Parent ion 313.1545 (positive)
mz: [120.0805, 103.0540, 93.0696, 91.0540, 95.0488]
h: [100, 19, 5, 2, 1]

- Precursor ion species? [M+H]+
- What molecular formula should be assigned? C18H20N2O3
- Fragment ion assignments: 120.0805 C8H10N+; 103.0540 C8H7+; 93.0696 C7H9+
- Chemical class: Organic acids and derivatives > Carboxylic acids and derivatives > Amino acids, peptides, and analogues
- Deduced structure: NC(Cc1ccccc1)C(=O)NC(Cc1ccccc1)C(=O)O
- What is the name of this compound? H-phe-phe-oh
- Instrument: Orbitrap ID-X
- Which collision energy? NCE 60%
